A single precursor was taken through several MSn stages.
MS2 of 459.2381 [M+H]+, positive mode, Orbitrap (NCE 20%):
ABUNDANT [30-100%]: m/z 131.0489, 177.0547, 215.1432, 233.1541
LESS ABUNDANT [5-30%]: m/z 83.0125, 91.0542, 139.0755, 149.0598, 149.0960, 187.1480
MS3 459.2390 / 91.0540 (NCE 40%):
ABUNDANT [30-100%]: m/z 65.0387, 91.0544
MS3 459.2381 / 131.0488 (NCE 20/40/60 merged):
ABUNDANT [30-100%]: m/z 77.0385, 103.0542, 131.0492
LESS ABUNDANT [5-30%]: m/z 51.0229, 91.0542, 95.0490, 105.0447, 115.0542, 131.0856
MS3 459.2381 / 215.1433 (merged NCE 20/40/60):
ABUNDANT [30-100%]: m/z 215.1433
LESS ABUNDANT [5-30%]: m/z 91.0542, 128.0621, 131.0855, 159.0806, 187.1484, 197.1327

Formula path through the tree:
C26H35O7+, minus C19H28O7 gives C7H7+
C26H35O7+, minus C17H28O6 gives C9H7O+
C26H35O7+, minus C11H16O6 gives C15H19O+
FORMULA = C26H34O7
CLASS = Fatty Acyls / Fatty acids and conjugates
NAME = fumagillin
SMILES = COC1C(OC(=O)C=CC=CC=CC=CC(=O)O)CCC2(CO2)C1C1(C)OC1CC=C(C)C
REPORTED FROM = Aspergillus fumigatus, Aspergillus terreus
